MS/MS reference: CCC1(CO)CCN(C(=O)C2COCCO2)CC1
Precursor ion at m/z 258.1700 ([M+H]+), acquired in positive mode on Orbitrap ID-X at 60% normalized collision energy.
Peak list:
strong (>30%): 87.0437 [C4H7O2+]
medium (5-30%): 41.0385 [C3H5+] 42.0337 [C2H4N+] 43.0177 [C2H3O+] 44.0493 [C2H6N+] 55.0540 [C4H7+] 56.0493 [C3H6N+] 59.0489 [C3H7O+] 67.0539 [C5H7+] 70.0648 [C4H8N+] 84.0804 [C5H10N+] 126.1274 [C8H16N+] 144.1380 [C8H18NO+]
weak (<5%): 69.0332 [C4H5O+] 69.0696 [C5H9+] 98.0961 [C6H12N+]
